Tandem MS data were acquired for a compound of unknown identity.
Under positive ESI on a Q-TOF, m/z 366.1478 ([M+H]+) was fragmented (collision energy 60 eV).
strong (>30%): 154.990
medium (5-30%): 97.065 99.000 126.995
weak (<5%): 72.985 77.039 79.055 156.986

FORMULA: C19H24ClNO4
SMILES: O=C(c1ccc(OC2CCC2)cc1Cl)N1CCOC2(CCCOC2)C1
